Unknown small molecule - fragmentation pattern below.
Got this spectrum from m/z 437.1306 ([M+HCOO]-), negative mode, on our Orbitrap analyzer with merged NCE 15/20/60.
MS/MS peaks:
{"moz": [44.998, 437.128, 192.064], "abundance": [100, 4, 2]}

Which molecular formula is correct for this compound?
C20H25ClN2O2S
In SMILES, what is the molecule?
CC(O)c1ccc(C2(CNC(=O)NCc3ccc(Cl)cc3)CCCC2)s1
